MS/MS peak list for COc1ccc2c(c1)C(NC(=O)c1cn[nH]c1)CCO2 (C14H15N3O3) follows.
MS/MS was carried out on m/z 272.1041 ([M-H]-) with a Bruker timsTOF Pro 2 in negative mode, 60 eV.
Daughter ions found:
(67.0299;4) C3H3N2-
(108.0215;14) C4H2N3O-
(133.0168;34)
(134.0245;100)
(135.0325;72)
CCS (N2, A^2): 169.1
